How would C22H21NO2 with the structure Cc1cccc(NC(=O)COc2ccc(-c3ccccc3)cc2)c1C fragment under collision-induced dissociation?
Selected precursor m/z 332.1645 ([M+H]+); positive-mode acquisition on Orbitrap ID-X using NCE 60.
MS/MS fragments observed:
120.081	999
134.096	459
148.075	137
152.062	148
153.070	534
155.085	322
170.073	359
183.080	95
